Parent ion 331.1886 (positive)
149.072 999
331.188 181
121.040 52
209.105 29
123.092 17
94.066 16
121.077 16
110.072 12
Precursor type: [M+H]+. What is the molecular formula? C16H22N6O2. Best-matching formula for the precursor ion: C16H23N6O2+. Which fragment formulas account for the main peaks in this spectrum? 149.072 C8H9N2O+, 121.040 C6H5N2O+. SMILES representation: COC1CC(c2nc(C)n[nH]2)N(C(=O)c2cnn3c2CCCC3)C1. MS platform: Bruker timsTOF Pro 2. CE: 20/40/60 eV combined. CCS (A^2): 180.3.
